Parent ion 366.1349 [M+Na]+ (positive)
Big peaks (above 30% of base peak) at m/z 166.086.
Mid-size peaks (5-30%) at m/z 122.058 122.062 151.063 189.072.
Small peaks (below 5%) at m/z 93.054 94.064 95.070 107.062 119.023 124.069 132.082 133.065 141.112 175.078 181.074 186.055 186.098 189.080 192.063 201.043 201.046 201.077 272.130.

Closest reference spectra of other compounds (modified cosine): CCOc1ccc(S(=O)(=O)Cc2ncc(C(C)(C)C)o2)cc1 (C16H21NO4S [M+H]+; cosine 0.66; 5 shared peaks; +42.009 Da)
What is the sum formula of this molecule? C16H25NO5S
PRECURSOR_FORMULA: C16H25NNaO5S+
Annotated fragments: 166.086 C9H12NO2+, 151.063 C8H9NO2+, 122.062 C7H8NO+
Give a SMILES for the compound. COc1cc(C)c(NS(=O)(=O)CCOCC2CCC2)cc1OC
Instrument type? Bruker timsTOF Pro 2
CE: 40 eV
CCS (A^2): 185.0
